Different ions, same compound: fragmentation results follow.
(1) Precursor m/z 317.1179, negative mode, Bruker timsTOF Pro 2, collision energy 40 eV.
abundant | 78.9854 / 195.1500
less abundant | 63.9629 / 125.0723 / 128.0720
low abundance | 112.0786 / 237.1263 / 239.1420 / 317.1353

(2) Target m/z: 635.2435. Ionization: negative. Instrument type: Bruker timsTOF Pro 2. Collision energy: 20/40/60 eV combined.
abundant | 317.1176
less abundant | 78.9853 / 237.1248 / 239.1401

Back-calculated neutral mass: 318.1252 from 317.1179 as [M-H]-, 318.1254 from 635.2435 as [2M-H]-.
formula	C13H22N2O5S
fragments	from the [M-H]- precursor, 195.1500 C11H19N2O-; 128.0720 C6H10NO2-; 125.0723 C6H9N2O-; 78.9854 CH3O2S-; 63.9629 O2S-
smiles	O=S(C)(=O)N1CCCCC1C(=O)N1CCCC(C(=O)O)C1
